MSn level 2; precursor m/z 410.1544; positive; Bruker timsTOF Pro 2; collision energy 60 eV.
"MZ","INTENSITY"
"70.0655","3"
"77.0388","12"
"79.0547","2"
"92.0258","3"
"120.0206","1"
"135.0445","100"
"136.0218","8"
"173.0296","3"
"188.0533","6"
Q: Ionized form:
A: [M+H]+
Q: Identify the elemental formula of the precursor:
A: C22H24N3O3S+
Q: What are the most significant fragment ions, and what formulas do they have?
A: 188.0533 C11H10NS+, 136.0218 C7H6NS+, 135.0445 C8H7O2+, 77.0388 C6H5+
Q: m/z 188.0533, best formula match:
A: C11H10NS+
Q: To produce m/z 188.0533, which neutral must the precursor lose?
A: C11H14N2O3
Q: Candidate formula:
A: C22H23N3O3S
Q: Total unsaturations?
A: 13
Q: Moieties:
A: amide; methoxy; benzene ring; pyrrolidine; thiazole
Q: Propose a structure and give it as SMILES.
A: COc1ccccc1C(=O)NCCC(=O)N1CCCC1c1nc2ccccc2s1
